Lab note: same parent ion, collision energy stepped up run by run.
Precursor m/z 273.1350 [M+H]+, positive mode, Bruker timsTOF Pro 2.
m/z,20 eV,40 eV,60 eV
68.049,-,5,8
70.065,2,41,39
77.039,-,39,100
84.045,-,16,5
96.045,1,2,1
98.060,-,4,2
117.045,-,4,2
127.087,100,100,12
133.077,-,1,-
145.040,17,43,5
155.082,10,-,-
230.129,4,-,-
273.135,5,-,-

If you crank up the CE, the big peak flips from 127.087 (C6H11N2O+) to 77.039 (C6H5+).
Top-ranked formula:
C14H16N4O2
Identify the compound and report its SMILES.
CN1CCC(N(C)c2nc(-c3ccccc3)no2)C1=O
